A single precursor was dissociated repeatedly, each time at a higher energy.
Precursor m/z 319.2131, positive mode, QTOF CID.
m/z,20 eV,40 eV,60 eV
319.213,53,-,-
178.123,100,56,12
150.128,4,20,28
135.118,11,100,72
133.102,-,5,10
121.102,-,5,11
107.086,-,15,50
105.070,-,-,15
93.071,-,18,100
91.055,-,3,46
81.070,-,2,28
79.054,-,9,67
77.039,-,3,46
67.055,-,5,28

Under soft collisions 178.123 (C11H16NO+) leads; under hard collisions 93.071 (C7H9+) leads.
ADDUCT: [M+H]+
FRAGMENTS: 178.123 C11H16NO+, 150.128 C10H16N+, 135.118 C10H15+, 133.102 C10H13+, 121.102 C9H13+, 107.086 C8H11+, 105.070 C8H9+, 93.071 C7H9+
FORMULA: C17H26N4O2
SMILES: CCC(NC(=O)N1CC2CC3CC(C2)CC1C3)c1noc(C)n1
